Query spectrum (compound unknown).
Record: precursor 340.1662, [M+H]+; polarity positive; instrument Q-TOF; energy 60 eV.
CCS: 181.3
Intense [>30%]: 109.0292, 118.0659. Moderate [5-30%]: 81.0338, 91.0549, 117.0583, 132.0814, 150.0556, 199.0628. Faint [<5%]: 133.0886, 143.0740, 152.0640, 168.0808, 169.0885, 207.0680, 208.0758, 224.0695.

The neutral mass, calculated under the [M+H]+ assumption, is 340.1662 - 1.0073 = 339.1589 Da.
44 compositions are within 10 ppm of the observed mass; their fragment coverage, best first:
C19H21N3O3 +1.9 ppm, 100%
C13H22N7O2P +4.9 ppm, 96%
C12H18FN9O2 +6.4 ppm, 96%
Best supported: C19H21N3O3, mass error +1.9 ppm, RDBE 11.
Identify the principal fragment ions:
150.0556 C8H8NO2+, loss of C11H14N2O
132.0814 C9H10N+, loss of C10H12N2O3
118.0659 C8H8N+, loss of C11H14N2O3
117.0583 C8H7N+, loss of C11H15N2O3
109.0292 C6H5O2+, loss of C13H17N3O
91.0549 C7H7+, loss of C12H15N3O3; benzyl/tropylium
81.0338 C5H5O+, loss of C14H17N3O2
Fragment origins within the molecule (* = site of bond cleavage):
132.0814 *N1c2ccccc2CC1C
118.0659 *C1Cc2ccccc2N1*
117.0583 *C1Cc2ccccc2N1*
109.0292 *Cc1occc1C(*)=O
All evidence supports C19H21N3O3 with the connectivity CC1Cc2ccccc2N1Cc1occc1C(=O)N1CCNC(=O)C1.
